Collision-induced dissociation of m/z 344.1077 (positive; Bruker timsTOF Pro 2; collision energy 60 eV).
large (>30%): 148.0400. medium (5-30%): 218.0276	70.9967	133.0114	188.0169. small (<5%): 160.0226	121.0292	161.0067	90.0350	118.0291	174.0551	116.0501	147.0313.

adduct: [M+H]+
formula: C17H17N3O3S
smiles: CC(CC#N)N(C)C(=O)Cc1csc(-c2ccc3c(c2)OCO3)n1
